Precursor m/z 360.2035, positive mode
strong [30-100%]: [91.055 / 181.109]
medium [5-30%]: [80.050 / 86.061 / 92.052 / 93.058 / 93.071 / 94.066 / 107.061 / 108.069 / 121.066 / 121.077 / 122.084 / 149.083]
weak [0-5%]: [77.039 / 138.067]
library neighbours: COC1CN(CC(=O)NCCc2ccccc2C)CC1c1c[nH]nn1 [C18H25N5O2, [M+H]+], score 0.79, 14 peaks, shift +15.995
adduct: [M+H]+
candidate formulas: C18H25N5O3 (+1.3 ppm), C12H27F2N5O5 (-5.0 ppm), C18H28ClF2N3 (+6.2 ppm), C23H25N3O (-9.9 ppm); 40 CHNOPSFCl formulas within 10 ppm
formula: C18H25N5O3
diagnostic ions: 91.055 = benzyl/tropylium
rdbe: 9
groups: amide; methoxy; tertiary amine; benzene ring; pyrrolidine
smiles: COc1ccccc1CN(C)C(=O)CN1CC(OC)C(c2c[nH]nn2)C1
instrument: Bruker timsTOF Pro 2
collision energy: 60 eV
ccs: 186.9
